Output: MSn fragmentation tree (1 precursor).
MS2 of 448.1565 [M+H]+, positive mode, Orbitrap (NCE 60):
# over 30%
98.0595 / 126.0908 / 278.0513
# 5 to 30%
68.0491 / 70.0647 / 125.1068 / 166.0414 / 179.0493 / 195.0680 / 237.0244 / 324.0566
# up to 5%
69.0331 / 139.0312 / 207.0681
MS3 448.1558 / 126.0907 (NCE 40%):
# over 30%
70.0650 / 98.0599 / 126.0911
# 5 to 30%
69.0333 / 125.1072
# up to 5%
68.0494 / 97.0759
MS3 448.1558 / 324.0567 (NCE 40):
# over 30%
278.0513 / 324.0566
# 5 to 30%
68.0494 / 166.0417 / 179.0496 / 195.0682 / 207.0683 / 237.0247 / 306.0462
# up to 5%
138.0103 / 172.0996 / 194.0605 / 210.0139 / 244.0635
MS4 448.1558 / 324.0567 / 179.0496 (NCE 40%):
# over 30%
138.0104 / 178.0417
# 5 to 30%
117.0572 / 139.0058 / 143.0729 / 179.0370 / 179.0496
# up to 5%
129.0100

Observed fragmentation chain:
C21H27ClN5O2S+, minus C14H15ClN4OS gives C7H12NO+
FORMULA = C21H26ClN5O2S
SMILES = N1(c2nc(C(=O)NCCCN3CCCC3=O)cs2)CCN(c2ccc(Cl)cc2)CC1
NAME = 2-[4-(4-chlorophenyl)piperazin-1-yl]-N-[3-(2-oxopyrrolidin-1-yl)propyl]-1,3-thiazole-4-carboxamide
